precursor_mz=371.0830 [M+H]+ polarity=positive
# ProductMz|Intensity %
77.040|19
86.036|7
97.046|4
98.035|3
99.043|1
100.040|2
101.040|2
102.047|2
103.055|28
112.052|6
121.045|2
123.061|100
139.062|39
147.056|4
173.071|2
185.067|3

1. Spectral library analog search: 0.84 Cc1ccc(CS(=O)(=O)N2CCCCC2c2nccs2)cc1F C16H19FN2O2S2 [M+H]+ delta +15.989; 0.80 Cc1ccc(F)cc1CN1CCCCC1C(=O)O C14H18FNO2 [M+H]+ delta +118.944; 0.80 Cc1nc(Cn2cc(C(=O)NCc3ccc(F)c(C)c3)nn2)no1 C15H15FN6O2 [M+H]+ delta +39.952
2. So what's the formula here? C14H15FN4O5S
3. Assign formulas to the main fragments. 123.061 C8H8F+, 103.055 C8H7+, 98.035 C3H4N3O+, 97.046 C6H6F+, 86.036 C2H4N3O+
4. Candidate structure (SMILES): n12c(n[nH]c1=O)CN(S(=O)(=O)Cc1ccc(C)c(F)c1)C(C(=O)O)C2
5. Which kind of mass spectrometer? Bruker timsTOF Pro 2
6. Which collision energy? 60 eV
7. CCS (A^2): 179.9
